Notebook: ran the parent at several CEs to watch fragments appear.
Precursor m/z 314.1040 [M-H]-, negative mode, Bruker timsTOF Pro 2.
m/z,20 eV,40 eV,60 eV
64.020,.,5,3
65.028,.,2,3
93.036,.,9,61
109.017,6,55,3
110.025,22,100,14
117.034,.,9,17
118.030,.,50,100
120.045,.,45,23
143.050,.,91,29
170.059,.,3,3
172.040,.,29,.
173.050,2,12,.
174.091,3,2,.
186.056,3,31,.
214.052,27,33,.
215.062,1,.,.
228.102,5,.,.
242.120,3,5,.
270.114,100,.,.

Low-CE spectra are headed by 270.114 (C16H16NO3-); high-CE spectra are headed by 118.030 (C7H4NO-).
Fragments	270.114 C16H16NO3-, 214.052 C12H8NO3-, 186.056 C11H8NO2-, 173.050 C10H7NO2-, 143.050 C10H7O-, 120.045 C7H6NO-, 118.030 C7H4NO-, 117.034 C8H5O-
Formula	C17H17NO5
Smiles	c1ccc2c(c1)C(NC(=O)c1ccc(C(=O)O)o1)CC(C)(C)O2
